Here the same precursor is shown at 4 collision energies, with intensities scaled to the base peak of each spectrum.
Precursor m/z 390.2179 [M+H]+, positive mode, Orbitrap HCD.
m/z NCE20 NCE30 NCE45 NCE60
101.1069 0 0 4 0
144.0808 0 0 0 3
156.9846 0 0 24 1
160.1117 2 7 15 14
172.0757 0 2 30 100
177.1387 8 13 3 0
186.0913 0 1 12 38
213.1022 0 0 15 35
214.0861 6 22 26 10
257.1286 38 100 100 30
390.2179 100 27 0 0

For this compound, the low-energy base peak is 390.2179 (C24H28N3O2+) and the high-energy base peak is 172.0757 (C11H10NO+).
Question: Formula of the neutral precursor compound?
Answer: C24H27N3O2
Question: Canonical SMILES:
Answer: Cc1ccc2cc(CCC(=O)NCCN3CCc4ccccc4C3)c(=O)[nH]c2c1
Question: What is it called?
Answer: 3-(2-HYDROXY-7-METHYLQUINOLIN-3-YL)-N-[2-(1,2,3,4-TETRAHYDROISOQUINOLIN-2-YL)ETHYL]PROPANAMIDE
